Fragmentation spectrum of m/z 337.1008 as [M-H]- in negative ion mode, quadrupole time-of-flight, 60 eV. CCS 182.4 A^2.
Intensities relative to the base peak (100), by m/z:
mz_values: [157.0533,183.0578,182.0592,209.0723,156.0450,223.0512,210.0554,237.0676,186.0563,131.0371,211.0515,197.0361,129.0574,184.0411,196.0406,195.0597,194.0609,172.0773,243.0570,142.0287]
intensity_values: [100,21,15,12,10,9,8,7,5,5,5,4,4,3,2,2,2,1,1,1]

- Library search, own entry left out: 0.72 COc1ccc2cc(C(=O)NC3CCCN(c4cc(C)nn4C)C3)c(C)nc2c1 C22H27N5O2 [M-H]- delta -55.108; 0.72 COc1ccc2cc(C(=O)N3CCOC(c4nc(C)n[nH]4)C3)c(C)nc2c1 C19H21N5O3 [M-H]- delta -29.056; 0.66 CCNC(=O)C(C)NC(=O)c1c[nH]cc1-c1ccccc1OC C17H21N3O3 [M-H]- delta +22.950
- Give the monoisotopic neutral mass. 338.1078
- What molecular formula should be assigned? C16H16F2N2O4
- Formula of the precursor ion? C16H15F2N2O4-
- Title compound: 4,4-difluoro-2-[(7-methoxy-2-methylquinolin-3-yl)formamido]butanoic acid
- Predicted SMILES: COc1ccc2cc(C(=O)NC(CC(F)F)C(=O)O)c(C)nc2c1
